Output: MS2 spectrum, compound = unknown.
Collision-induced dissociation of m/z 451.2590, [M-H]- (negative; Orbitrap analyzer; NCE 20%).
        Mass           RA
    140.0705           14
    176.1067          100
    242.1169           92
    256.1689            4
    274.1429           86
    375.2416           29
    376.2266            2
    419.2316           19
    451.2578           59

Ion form [M-H]-; neutral M computed as 451.2590 + 1.0073 = 452.2663.
My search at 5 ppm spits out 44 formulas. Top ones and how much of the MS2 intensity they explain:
C21H37N6O3P -0.4 ppm, 100%
C20H33FN8O3 +0.7 ppm, 100%
C22H37ClN6O2 -0.8 ppm, 100%
C17H34F2N8O4 -1.8 ppm, 100%
C27H36N2O4 -2.7 ppm, 100%
Fragment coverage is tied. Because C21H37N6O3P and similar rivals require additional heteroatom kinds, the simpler C27H36N2O4 is chosen (-2.7 ppm; RDBE 11).
The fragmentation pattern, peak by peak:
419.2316 C26H31N2O3-, loss of methanol (CH4O)
274.1429 C16H20NO3-, loss of C11H15NO
242.1169 C15H16NO2-, loss of C12H19NO2
176.1067 C11H14NO-, loss of C16H21NO3
140.0705 C7H10NO2-, loss of C20H25NO2
The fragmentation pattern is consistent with COC(=O)C(CC(C)C)NC(=O)C(Cc1ccccc1)NC(=O)c1ccc(C(C)(C)C)cc1, formula C27H36N2O4.
